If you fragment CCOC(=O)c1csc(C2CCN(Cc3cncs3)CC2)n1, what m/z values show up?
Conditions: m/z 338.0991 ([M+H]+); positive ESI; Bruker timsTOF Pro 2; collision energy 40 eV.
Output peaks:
98.006	999	C4H4NS+
96.082	254	C6H10N+
253.101	241	C12H17N2O2S+
210.059	151	C10H12NO2S+
292.058	141	C13H14N3OS2+
182.028	128	C8H8NO2S+
193.044	101	C9H9N2OS+
82.066	95	C5H8N+
179.065	88	C9H11N2S+
249.016	63	C11H9N2OS2+
111.986	53	C4H2NOS+
158.028	47	C6H8NO2S+
